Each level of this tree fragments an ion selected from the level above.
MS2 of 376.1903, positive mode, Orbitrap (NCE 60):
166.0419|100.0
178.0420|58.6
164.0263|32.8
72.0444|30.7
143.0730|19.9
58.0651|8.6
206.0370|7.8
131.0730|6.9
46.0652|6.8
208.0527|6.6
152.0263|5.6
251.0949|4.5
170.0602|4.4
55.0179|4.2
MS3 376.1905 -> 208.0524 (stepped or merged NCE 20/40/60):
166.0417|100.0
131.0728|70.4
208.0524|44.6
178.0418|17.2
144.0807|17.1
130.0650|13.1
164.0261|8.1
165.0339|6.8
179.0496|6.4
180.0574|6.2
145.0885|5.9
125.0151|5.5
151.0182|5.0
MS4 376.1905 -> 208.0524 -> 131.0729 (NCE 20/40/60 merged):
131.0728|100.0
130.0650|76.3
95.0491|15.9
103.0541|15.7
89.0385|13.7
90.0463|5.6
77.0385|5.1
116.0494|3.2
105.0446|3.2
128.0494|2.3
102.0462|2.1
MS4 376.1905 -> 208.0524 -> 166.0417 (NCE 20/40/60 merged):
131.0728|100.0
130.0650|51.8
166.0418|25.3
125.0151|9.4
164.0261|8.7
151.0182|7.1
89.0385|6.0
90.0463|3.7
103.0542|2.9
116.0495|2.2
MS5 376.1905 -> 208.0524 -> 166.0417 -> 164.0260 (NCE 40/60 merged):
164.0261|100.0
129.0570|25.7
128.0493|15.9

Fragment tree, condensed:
C19H27ClN5O+ -(C8H16N4)-> C11H11ClNO+ -(C2H2ClO)-> C9H9N+
C19H27ClN5O+ -(C8H16N4)-> C11H11ClNO+ -(C2H2O)-> C9H9ClN+ -(H2)-> C9H7ClN+
What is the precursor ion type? [M+H]+. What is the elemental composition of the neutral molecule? C19H26ClN5O. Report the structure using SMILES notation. CC(C)Cn1ncnc1CN1CC(CC(=O)N(C)C)c2cc(Cl)ccc21.
